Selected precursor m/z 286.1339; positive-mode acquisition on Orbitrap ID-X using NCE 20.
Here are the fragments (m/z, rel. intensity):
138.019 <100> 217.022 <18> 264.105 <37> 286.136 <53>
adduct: [M+H-H2O]+
formula: C19H17N3O
